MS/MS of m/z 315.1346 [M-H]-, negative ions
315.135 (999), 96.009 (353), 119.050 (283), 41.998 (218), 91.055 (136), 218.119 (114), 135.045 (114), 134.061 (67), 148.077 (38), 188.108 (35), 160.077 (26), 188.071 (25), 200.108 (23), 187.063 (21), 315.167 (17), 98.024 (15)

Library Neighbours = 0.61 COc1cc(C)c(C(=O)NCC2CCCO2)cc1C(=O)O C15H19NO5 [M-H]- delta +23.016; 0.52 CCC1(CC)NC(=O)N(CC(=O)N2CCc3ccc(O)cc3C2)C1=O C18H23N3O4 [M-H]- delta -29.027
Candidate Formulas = C17H20N2O4 (-1.4 ppm), C8H19F3N8S (+4.2 ppm), C11H26Cl2N4O2 (-4.4 ppm); 23 CHNOPSFCl formulas within 5 ppm
Formula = C17H20N2O4
Groups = amide, imide, alcohol, benzene ring, pyrrolidine
Smiles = O=C1CC(Cc2ccc(C(=O)N3CCCC3CO)cc2)C(=O)N1
Instrument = Orbitrap ID-X, MSn scans merged into one pseudo-MS2
Collision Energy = stepped or merged NCE 20/40/45/60
